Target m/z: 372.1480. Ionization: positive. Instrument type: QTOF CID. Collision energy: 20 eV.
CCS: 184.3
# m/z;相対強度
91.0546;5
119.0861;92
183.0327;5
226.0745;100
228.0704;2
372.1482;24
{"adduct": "[M+H]+", "formula": "C20H22ClN3O2", "smiles": "Clc1ccc(C(=O)N2CCN(C(=O)C(C)(C)c3ccccc3)CC2)nc1"}
